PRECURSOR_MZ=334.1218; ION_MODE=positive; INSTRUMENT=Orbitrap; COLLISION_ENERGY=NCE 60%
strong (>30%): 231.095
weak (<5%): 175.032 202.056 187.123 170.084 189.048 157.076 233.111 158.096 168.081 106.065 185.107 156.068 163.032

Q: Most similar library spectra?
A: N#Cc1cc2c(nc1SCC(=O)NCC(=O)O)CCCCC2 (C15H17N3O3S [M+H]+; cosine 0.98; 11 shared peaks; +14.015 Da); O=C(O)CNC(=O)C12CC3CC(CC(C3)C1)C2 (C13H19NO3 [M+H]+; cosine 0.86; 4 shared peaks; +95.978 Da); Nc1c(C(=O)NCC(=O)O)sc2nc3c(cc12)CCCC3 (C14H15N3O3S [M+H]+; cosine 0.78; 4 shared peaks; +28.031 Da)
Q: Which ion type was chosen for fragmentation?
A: [M+H]+
Q: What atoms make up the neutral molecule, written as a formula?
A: C16H19N3O3S
Q: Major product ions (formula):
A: 231.095 C13H15N2S+
Q: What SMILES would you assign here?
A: CCC1CCc2nc(SCC(=O)NCC(=O)O)c(C#N)cc2C1
